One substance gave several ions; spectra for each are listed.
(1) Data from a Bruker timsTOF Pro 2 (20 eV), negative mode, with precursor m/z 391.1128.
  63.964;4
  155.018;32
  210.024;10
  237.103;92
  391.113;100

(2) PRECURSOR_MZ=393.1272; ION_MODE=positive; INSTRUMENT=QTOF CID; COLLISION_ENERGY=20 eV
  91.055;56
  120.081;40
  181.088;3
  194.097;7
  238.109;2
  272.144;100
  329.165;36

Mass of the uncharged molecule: 392.1201 from 391.1128 as [M-H]-; 392.1199 from 393.1272 as [M+H]+.
- What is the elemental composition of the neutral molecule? C22H20N2O3S
- Give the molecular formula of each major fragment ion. from the [M-H]- precursor, 237.103 C15H13N2O-; 210.024 C9H8NO3S-; 155.018 C7H7O2S-; 63.964 O2S-
- Proposed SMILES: O=C(CNS(=O)(=O)Cc1ccccc1)Nc1ccc2c(c1)Cc1ccccc1-2
